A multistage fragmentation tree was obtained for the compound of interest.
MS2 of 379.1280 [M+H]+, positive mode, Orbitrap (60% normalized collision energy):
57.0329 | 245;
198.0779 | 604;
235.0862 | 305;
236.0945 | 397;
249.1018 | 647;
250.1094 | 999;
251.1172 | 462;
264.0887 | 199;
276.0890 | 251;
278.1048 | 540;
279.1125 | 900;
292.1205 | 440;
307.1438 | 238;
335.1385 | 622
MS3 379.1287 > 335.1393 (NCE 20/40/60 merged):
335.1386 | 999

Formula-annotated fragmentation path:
C21H19N2O5+ -(CO2)-> C20H19N2O3+
What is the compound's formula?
C21H18N2O5
Anyone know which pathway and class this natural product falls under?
Alkaloids > Tryptophan alkaloids
Common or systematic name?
10-Methoxycamptothecin
Structure, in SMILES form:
CCC1(O)C(=O)OCc2c1cc1n(c2=O)Cc2cc3cc(OC)ccc3nc2-1
